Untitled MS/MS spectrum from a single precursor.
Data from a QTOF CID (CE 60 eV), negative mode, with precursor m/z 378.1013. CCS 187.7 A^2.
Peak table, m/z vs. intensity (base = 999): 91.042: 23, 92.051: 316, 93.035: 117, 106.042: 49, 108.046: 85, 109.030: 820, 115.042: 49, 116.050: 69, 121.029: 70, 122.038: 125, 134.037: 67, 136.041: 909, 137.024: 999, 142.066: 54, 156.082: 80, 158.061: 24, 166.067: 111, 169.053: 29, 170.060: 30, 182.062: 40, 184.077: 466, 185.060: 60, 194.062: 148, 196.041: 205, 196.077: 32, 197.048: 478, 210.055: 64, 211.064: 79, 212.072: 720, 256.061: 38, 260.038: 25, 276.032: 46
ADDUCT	[M-H]-
FORMULA	C18H21NO6S
GROUPS	carboxylic acid; aniline nitrogen; sulfonamide; benzene ring
SMILES	c1(S(=O)(=O)Nc2cccc(C(=O)O)c2)cc(OCC)c(C)cc1OCC
NAME	3-(2,5-diethoxy-4-methylbenzenesulfonamido)benzoic acid
